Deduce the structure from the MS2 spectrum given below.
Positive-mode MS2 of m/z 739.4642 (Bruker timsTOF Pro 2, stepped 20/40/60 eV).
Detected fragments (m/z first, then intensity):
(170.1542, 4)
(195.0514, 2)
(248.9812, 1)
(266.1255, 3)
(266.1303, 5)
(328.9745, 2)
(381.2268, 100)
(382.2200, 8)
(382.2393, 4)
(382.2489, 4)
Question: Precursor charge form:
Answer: [2M+Na]+
Question: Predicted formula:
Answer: C20H30N4O2
Question: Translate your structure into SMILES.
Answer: CC1CN(C(C)(C)CNC(=O)CCc2nc3ccccc3[nH]2)CC(C)O1
